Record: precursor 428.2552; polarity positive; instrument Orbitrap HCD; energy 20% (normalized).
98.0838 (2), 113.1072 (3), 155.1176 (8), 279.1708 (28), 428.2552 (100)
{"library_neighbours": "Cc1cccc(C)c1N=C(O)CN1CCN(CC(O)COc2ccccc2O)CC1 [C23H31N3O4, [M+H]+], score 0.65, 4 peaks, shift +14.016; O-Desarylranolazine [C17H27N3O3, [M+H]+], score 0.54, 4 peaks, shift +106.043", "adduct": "[M+H]+", "formula": "C24H33N3O4", "fragments": "279.1708 C15H23N2O3+; 155.1176 C8H15N2O+", "smiles": "C1CN(CC(=O)Nc2c(C)cccc2C)CCN1CC(O)COc1ccccc1OC", "name": "ranolazine"}
